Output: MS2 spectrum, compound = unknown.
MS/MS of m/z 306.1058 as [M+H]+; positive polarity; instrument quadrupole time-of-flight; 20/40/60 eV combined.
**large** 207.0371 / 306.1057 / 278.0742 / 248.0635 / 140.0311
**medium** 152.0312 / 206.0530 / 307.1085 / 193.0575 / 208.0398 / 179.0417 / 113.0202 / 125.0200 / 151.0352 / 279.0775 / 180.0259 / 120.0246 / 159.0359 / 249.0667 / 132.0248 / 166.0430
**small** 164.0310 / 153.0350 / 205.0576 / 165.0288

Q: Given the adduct [M+H]+, what is the neutral mass? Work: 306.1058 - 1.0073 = 305.0985 Da.
Against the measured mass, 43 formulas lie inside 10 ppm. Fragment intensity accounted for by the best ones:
C10H19N5O2S2 +1.7 ppm, 76%
C15H13F2N3O2 +3.1 ppm, 86%
C7H17F2N5O4S +5.2 ppm, 66%
C10H14ClF2N7 +5.9 ppm, 67%
C8H10F3N9O +8.1 ppm, 75%
Consensus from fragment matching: C15H13F2N3O2 (+3.1 ppm error, RDBE 10).
Working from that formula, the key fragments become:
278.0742 C13H10F2N3O2+, loss of ethylene (C2H4)
248.0635 C12H8F2N3O+, loss of C3H6O
207.0371 C10H5F2N2O+, loss of C5H9NO
206.0530 C10H6F2N3+, loss of C5H8O2
179.0417 C9H5F2N2+, loss of C6H9NO2
Substructures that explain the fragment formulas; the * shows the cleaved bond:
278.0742 *N(C(=O)c1cnn(-c2ccc(F)cc2F)c1)C1(*)COC1
248.0635 *CCN(*)C(=O)c1cnn(-c2ccc(F)cc2F)c1
207.0371 *C(=O)c1cnn(-c2ccc(F)cc2F)c1
179.0417 *c1cnn(-c2ccc(F)cc2F)c1
Annotation: O=C(c1cnn(-c2ccc(F)cc2F)c1)N1CCC12COC2, C15H13F2N3O2
